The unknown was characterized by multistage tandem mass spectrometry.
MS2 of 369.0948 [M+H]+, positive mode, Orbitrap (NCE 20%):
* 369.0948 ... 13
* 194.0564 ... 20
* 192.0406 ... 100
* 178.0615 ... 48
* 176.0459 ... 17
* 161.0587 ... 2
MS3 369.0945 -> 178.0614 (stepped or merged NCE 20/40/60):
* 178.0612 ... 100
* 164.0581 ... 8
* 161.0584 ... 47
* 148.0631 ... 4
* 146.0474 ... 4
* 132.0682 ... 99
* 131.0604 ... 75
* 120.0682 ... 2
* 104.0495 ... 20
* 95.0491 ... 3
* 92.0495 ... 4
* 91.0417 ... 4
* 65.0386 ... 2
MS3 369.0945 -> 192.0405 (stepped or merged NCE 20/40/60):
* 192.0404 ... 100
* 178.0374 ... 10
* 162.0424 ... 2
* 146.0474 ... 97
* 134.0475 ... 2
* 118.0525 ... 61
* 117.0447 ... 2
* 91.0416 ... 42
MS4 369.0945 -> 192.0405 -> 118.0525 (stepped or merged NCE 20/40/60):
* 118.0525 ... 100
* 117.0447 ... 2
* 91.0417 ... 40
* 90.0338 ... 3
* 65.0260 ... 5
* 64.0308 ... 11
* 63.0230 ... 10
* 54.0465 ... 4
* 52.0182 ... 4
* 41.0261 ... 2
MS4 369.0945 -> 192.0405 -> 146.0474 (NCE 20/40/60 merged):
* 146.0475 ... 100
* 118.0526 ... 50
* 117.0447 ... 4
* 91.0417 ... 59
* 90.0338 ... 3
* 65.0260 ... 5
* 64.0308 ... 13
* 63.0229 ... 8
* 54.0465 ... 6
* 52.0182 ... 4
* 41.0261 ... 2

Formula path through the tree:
C16H13N6O5+ -(C8H5N3O3)-> C8H8N3O2+
C16H13N6O5+ -(C8H7N3O2)-> C8H6N3O3+ -(CNO3)-> C7H6N2+
C16H13N6O5+ -(C8H7N3O2)-> C8H6N3O3+ -(NO2)-> C8H6N2O+
Q: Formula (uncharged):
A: C16H12N6O5
Q: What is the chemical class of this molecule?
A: Benzimidazoles
Q: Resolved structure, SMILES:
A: [O-][N+](=O)c1ccc2nc(COCc3nc4ccc([N+](=O)[O-])cc4[nH]3)[nH]c2c1
